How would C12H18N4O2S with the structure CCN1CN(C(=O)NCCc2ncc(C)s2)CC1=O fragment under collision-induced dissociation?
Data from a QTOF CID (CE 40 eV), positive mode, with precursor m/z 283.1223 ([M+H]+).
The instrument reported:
126.0377: 1000; 169.0440: 450; 73.0110: 170; 128.0339: 55; 113.0297: 50
